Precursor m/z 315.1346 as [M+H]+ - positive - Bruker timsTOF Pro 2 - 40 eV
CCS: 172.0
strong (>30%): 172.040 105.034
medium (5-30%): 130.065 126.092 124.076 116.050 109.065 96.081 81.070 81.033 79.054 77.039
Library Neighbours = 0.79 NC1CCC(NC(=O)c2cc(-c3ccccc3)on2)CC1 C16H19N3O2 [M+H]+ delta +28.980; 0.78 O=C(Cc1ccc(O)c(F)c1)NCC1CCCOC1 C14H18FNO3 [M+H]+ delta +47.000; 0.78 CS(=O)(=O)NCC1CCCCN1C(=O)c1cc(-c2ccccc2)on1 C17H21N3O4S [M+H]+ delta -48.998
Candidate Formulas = C17H18N2O4 (+2.1 ppm), C14H22ClF3O2 (+4.1 ppm), C17H18F4O (-6.5 ppm), C17H21ClF2O (+7.7 ppm); 48 CHNOPSFCl formulas within 10 ppm
Formula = C17H18N2O4
Fragments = 172.040 C10H6NO2+; 124.076 C7H10NO+; 105.034 C7H5O+; 81.070 C6H9+; 77.039 C6H5+
Diagnostic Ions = 77.039 = phenyl
Smiles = O=C(O)CC1CCCN(C(=O)c2cc(-c3ccccc3)on2)C1
